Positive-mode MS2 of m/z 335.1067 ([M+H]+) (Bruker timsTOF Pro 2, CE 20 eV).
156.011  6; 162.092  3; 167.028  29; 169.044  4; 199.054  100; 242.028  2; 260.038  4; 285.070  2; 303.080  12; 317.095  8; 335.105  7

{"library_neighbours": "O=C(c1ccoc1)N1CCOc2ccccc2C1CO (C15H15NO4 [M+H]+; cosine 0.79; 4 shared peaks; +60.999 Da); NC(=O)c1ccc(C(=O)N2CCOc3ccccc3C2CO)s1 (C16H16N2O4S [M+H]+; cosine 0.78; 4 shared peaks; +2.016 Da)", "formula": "C16H18N2O4S", "fragments": "317.095 C16H17N2O3S+; 303.080 C15H15N2O3S+; 169.044 C7H9N2OS+; 167.028 C7H7N2OS+; 156.011 C6H6NO2S+", "neutral_losses": "H2O (water) to 317.095, CH4O (methanol) to 303.080", "smiles": "COCc1nc(C(=O)N2CCOc3ccccc3C2CO)cs1"}
